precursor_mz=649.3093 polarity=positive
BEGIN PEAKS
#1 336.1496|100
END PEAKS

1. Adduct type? [2M+Na]+
2. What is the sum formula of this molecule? C15H21F2N3O2
3. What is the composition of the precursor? C30H42F4N6NaO4+
4. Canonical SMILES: CC(NC(=O)NCC(C)c1ccc(F)cc1F)C(=O)N(C)C
5. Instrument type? Bruker timsTOF Pro 2
6. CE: 40 eV
7. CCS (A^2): 241.3
